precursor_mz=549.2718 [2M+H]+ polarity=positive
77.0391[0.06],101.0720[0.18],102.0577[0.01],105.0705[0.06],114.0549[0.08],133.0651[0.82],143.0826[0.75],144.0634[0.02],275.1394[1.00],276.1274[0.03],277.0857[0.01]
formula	C15H18N2O3
diagnostic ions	77.0391 = phenyl
smiles	c12cccc(O)c1CCC2NC(=O)C1CN(C(C)=O)C1
name	1-acetyl-N-(4-hydroxy-2,3-dihydro-1H-inden-1-yl)azetidine-3-carboxamide
instrument	Bruker timsTOF Pro 2
collision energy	stepped 20/40/60 eV
ccs	234.8
